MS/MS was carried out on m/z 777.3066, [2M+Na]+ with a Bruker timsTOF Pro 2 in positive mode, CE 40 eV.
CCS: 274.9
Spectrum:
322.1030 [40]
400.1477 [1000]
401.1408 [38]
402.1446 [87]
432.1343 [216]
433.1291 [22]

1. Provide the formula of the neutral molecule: C19H24FN3O2S
2. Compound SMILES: CC(C)(C)N(CC(=O)NCc1cccs1)CC(=O)Nc1ccc(F)cc1
3. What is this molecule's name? 2-[tert-butyl({[(4-fluorophenyl)carbamoyl]methyl})amino]-N-[(thiophen-2-yl)methyl]acetamide
